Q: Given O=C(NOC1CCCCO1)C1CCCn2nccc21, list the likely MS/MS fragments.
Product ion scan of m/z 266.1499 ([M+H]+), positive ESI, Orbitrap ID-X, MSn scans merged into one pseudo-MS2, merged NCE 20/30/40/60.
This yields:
m_z: [121.076, 164.082, 182.092, 266.150, 81.045, 94.065, 96.044, 85.065, 69.033, 122.084, 41.039, 122.035, 68.049, 94.052, 80.049, 53.039]
h: [100, 93, 55, 25, 16, 15, 15, 10, 10, 9, 9, 8, 7, 4, 4, 4]
